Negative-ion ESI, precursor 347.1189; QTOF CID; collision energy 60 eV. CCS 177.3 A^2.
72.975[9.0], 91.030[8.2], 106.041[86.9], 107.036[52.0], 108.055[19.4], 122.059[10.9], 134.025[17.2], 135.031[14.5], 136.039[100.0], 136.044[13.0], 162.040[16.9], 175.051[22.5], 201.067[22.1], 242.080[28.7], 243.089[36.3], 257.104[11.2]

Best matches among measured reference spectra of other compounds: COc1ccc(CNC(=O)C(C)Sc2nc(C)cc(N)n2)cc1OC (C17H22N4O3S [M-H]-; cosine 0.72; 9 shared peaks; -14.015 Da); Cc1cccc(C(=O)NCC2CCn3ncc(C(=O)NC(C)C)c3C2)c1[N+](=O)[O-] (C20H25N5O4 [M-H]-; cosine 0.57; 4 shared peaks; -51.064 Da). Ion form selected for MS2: [M-H]-. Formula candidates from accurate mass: C9H26ClN6O2PS (-0.7 ppm), C16H20N4O3S (+1.6 ppm), C14H22F2N4S2 (+2.2 ppm), C13H16N8O4 (-9.4 ppm); 87 CHNOPSFCl formulas within 10 ppm. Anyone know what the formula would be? C16H20N4O3S. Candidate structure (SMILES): c1(C)cc(N)nc(SCC(=O)NCc2ccc(OC)c(OC)c2)n1.
